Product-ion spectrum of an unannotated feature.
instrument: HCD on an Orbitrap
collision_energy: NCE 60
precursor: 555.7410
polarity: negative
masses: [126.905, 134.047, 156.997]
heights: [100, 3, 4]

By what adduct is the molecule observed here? [M-H]-. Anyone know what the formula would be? C9H6I3NO3. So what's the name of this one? Acetrizoic acid. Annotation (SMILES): CC(=O)Nc1c(I)cc(I)c(C(=O)O)c1I.
